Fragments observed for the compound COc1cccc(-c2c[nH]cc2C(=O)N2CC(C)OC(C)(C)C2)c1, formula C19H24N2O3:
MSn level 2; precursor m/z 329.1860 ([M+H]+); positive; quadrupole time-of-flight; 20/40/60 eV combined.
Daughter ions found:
strong (>30%): 200.0712 [C12H10NO2+]
medium (5-30%): 157.0527 [C10H7NO+] 329.1866 [C19H25N2O3+] 185.0477 [C11H7NO2+] 172.0760 [C11H10NO+] 129.0576 [C9H7N+] 145.0652 130.1230 [C7H16NO+]
